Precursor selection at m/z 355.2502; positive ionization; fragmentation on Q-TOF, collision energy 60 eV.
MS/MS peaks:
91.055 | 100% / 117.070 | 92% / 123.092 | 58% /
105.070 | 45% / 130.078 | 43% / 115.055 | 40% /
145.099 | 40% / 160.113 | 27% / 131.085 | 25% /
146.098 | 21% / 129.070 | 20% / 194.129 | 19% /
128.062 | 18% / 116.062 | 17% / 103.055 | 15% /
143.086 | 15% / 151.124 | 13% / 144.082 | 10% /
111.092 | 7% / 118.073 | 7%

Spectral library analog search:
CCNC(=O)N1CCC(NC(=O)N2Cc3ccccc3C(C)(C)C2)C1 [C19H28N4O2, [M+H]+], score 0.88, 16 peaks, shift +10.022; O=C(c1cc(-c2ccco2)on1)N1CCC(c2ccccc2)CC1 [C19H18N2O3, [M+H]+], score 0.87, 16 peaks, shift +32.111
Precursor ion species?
[M+H]+
State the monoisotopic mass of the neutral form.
354.2420
Possible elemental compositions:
C21H30N4O (+2.7 ppm), C16H36FN2O3P (-5.2 ppm), C15H35ClN4O3 (+8.9 ppm); 21 CHNOPSFCl formulas within 10 ppm
Write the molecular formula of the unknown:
C21H30N4O
What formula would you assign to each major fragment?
130.078 C10H10+; 123.092 C7H11N2+; 117.070 C9H9+; 105.070 C8H9+; 91.055 C7H7+
Predicted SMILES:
Cc1nn(C)c(C)c1CCCNC(=O)N1CCC(c2ccccc2)C1C
Compound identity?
2-methyl-3-phenyl-N-[3-(1,3,5-trimethyl-1H-pyrazol-4-yl)propyl]pyrrolidine-1-carboxamide
